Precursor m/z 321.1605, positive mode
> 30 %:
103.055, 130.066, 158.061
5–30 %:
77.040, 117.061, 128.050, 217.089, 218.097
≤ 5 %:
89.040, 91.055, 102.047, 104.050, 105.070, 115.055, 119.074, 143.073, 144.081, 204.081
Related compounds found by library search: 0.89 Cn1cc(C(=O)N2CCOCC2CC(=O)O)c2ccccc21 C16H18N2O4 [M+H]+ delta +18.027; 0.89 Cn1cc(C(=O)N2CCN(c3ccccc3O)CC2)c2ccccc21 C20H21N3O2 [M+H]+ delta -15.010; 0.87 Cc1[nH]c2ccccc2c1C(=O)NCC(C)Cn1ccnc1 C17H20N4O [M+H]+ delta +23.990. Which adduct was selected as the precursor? [M+H]+. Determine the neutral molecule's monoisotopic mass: 320.1525. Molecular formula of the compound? C20H20N2O2. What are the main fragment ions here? 158.061 C10H8NO+, 130.066 C9H8N+, 103.055 C8H7+. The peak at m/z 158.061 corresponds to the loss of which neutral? C10H13NO. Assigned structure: Cc1[nH]c2ccccc2c1C(=O)N1CCOC(c2ccccc2)C1. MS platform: Bruker timsTOF Pro 2. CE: 60 eV. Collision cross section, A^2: 178.5.
